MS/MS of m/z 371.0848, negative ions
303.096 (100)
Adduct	[M]-
Formula	C16H16ClF2N3O3
Smiles	c1cc(C2CN(c3nc(OC)ncc3Cl)CCO2)ccc1OC(F)F
Instrument	Orbitrap ID-X
Collision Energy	20% (normalized)
